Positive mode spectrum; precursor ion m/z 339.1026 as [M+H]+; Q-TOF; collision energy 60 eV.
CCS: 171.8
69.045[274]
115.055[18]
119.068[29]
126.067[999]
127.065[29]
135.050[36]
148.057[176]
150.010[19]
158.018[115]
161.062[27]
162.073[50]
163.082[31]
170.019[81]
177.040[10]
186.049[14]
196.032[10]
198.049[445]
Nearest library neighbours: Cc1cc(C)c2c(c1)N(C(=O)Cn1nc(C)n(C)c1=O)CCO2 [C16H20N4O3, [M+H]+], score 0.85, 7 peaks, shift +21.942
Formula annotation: C15H16ClFN4O2
Major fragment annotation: 198.049 C10H10ClFN+, 170.019 C8H6ClFN+, 162.073 C10H9FN+, 158.018 C7H6ClFN+, 148.057 C9H7FN+
Deduced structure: Cc1nn(CC(=O)N2CCCc3c(F)ccc(Cl)c32)c(=O)n1C
